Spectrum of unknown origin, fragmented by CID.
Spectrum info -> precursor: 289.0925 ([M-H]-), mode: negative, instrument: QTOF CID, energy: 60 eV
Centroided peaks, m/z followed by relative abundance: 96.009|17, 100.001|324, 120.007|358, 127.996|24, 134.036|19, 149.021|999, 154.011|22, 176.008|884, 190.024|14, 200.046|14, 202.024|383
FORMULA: C11H13F3N4O2
SMILES: Cn1nc(NC(=O)C2CCC2C(N)=O)cc1C(F)(F)F
NAME: N1-[1-methyl-5-(trifluoromethyl)-1H-pyrazol-3-yl]cyclobutane-1,2-dicarboxamide
